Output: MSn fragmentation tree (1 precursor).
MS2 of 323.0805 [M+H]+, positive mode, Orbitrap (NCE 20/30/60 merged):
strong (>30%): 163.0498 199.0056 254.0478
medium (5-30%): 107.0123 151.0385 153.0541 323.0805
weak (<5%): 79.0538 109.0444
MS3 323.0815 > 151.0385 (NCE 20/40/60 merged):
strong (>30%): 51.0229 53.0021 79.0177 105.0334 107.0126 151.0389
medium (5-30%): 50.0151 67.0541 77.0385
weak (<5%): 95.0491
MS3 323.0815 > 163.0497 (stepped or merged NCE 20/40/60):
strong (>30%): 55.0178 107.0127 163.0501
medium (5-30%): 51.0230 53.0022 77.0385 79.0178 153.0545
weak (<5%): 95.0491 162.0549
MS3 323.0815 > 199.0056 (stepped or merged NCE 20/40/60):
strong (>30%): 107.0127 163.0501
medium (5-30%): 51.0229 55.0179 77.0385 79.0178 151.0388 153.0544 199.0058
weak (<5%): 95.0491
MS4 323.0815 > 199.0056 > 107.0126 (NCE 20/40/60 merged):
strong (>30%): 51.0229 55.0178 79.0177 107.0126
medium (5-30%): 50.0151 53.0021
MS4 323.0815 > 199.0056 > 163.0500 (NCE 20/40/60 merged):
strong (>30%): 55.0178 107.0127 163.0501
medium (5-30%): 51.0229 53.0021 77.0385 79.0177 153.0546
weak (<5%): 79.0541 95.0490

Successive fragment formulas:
C13H15N4O4S+ -(C5H8N4)-> C8H7O4S+ -(C2H4O2S)-> C6H3O2+
Molecular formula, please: C13H14N4O4S
Which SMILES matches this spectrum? C1(n2ccnn2)CN(S(=O)(=O)c2ccc3c(c2)OCCO3)C1
